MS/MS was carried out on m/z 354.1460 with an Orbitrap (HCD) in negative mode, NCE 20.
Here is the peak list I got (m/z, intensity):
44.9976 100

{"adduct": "[M+HCOO]-", "precursor_ion": "C19H20N3O4-", "formula": "C18H19N3O2", "groups": "tertiary amine, nitrile, benzene ring, piperazine", "smiles": "Cc1ccc(-c2cc(N3CCN(C)CC3)c(C#N)c(=O)o2)cc1"}
